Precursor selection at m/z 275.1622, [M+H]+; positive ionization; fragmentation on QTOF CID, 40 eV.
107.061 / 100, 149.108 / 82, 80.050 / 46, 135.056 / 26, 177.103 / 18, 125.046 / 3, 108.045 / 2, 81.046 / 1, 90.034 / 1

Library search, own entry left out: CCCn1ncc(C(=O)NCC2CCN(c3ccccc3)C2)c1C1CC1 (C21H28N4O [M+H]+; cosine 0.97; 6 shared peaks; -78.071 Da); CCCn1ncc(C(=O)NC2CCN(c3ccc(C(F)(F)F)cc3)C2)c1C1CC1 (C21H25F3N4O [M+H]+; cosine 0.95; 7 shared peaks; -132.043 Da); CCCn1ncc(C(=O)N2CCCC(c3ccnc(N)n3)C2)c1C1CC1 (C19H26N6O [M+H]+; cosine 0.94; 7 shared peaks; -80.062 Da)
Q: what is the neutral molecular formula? C13H18N6O
Equivalents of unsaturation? 8
Canonical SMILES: C(=O)(Nc1nncn1C)c1cnn(CCC)c1C1CC1
